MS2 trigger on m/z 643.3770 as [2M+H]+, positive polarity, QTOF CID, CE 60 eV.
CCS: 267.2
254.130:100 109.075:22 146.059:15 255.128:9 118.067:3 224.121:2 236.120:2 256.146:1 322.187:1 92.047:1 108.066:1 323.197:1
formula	C20H23N3O
fragments	254.130 C15H16N3O+, 146.059 C9H8NO+, 109.075 C6H9N2+
smiles	O=C(Nc1cccc(NC2CCCC2)c1)C1CC1c1cccnc1
name	N-[3-(cyclopentylamino)phenyl]-2-(pyridin-3-yl)cyclopropane-1-carboxamide
